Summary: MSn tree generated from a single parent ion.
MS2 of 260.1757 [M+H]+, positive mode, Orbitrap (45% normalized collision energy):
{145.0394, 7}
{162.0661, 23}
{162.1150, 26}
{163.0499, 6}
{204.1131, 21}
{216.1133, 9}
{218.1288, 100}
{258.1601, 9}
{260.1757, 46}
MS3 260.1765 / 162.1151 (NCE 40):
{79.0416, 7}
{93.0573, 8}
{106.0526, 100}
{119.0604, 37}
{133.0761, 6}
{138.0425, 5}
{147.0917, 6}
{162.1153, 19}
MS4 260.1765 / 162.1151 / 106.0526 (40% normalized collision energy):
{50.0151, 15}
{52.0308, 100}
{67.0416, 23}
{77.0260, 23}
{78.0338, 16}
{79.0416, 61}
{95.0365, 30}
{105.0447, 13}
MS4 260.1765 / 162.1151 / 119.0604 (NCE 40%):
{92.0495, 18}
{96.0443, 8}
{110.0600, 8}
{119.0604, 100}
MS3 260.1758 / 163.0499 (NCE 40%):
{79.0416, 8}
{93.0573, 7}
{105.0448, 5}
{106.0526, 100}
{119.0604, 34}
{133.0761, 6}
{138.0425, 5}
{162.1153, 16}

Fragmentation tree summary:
C15H22N3O+, minus C5H8NO gives C10H14N2+, minus C4H8 gives C6H6N2+
C15H22N3O+, minus C5H8NO gives C10H14N2+, minus C3H7 gives C7H7N2+
1. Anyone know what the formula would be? C15H21N3O
2. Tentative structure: CC1CN(C(=O)c2ccnc(N3CCC(C)C3)c2)C1
